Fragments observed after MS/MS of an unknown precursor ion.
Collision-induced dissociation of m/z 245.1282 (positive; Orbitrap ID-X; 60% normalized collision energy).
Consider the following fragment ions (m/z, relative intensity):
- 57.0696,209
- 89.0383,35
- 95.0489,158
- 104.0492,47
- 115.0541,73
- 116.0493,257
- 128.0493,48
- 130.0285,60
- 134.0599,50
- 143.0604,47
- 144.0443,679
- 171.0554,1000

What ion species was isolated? [M+H]+
Exact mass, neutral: 244.1212
Molecular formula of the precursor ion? C14H17N2O2+
Peak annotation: 171.0554 C10H7N2O+; 130.0285 C8H4NO+; 57.0696 C4H9+
Which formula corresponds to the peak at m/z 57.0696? C4H9+
Proposed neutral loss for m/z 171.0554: C4H10O
Anything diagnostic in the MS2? 57.0696 = butyl cation
Which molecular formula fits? C14H16N2O2
Number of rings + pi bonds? 8
Groups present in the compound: carboxylic acid; benzene ring; pyrazole
Proposed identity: 1-tert-butyl-5-phenyl-1H-pyrazole-4-carboxylic acid
Top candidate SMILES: CC(C)(C)n1ncc(C(=O)O)c1-c1ccccc1
